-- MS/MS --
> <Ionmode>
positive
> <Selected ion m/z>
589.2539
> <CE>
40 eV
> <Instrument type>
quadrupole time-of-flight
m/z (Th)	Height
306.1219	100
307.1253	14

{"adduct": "[2M+Na]+", "neutral_mass": "283.1321", "formula": "C16H17N3O2", "fragments": "306.1219 C16H17N3NaO2+"}
